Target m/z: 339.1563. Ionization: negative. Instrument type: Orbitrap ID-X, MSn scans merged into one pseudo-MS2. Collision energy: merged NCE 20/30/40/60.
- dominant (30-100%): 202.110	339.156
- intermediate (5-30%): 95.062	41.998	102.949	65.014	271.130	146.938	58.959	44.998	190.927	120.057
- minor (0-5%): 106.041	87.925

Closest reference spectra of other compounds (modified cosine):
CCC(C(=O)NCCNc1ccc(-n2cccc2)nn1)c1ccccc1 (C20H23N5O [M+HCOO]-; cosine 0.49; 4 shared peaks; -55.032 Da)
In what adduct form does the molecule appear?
[M-H]-
What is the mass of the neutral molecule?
340.1648
So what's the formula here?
C17H20N6O2
What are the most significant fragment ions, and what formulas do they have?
271.130 C13H15N6O-; 202.110 C10H12N5-; 120.057 C6H6N3-; 95.062 C5H7N2-; 65.014 C3HN2-; 41.998 CNO-
What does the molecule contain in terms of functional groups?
amide, furan, pyrazole, pyrimidine
Translate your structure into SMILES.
Cc1cc(C)n(-c2cc(NCCNC(=O)c3ccco3)nc(C)n2)n1
